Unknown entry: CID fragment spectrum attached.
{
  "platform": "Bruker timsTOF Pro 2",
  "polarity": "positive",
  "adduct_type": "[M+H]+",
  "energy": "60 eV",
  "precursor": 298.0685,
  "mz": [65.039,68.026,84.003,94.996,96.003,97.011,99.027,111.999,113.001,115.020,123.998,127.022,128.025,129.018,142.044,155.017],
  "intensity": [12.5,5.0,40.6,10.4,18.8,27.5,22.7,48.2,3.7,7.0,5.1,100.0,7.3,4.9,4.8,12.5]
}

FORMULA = C12H15N3O2S2
SMILES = CCn1c(C)nnc1SCc1ccc(C(=O)OC)s1
NAME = methyl 5-{[(4-ethyl-5-methyl-4H-1,2,4-triazol-3-yl)sulfanyl]methyl}thiophene-2-carboxylate
